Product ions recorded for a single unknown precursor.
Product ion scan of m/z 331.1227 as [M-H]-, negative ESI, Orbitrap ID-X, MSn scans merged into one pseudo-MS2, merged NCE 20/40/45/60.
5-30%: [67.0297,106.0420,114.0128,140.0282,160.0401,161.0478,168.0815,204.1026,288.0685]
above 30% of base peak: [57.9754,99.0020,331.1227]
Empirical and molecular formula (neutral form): C16H20N4O2S. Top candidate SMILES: Cc1nnc(N2CC(NC(=O)c3ccc(OC(C)C)cc3)C2)s1.
